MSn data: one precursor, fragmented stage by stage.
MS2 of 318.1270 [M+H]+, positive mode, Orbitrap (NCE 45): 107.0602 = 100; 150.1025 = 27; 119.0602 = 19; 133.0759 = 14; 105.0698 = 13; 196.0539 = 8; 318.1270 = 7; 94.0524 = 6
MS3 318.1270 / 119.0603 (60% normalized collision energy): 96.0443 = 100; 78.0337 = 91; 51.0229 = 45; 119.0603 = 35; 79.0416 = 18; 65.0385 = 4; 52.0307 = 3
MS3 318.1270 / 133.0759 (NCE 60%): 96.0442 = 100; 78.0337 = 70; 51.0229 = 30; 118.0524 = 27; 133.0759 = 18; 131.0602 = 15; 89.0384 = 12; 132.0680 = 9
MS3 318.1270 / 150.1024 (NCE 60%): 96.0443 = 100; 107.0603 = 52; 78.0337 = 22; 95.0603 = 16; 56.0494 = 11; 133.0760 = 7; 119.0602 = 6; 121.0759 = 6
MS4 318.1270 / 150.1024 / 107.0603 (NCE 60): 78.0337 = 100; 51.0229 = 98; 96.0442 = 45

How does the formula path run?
C16H20N3O2S+, minus C9H13NO2S gives C7H7N2+
C16H20N3O2S+, minus C8H11NO2S gives C8H9N2+
C16H20N3O2S+, minus C8H8O2S gives C8H12N3+, minus C2H5N gives C6H7N2+
Question: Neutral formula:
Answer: C16H19N3O2S
Question: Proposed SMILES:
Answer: O=S(=O)(CCc1ccccc1)NC1CN(c2ccccn2)C1
Question: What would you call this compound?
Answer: 2-phenyl-N-[1-(pyridin-2-yl)azetidin-3-yl]ethane-1-sulfonamide
